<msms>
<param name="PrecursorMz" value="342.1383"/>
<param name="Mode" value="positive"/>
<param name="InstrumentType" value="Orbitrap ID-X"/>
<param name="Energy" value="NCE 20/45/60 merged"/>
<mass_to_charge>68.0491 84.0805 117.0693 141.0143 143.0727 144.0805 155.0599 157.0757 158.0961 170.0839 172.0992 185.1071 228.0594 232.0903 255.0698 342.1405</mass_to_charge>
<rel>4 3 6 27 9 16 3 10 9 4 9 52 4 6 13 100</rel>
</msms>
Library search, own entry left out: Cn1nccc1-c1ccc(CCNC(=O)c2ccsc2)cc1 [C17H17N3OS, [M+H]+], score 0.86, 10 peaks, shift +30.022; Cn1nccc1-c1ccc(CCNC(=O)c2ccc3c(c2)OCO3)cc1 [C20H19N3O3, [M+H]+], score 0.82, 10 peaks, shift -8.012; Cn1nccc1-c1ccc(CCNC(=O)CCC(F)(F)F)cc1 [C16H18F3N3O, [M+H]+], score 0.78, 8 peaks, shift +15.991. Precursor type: [M+NH4]+. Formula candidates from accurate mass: C17H16N4OS (0.0 ppm), C12H11F3N8 (-4.3 ppm), C14H22F2O2S2 (+4.8 ppm); 30 CHNOPSFCl formulas within 5 ppm. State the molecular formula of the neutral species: C17H16N4OS. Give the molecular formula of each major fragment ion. 255.0698 C13H11N4S+. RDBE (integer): 12. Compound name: 2-cyclopropyl-N-[2-(methylsulfanyl)phenyl]imidazo[1,2-b]pyridazine-6-carboxamide. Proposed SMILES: CSc1ccccc1NC(=O)c1ccc2nc(C3CC3)cn2n1.
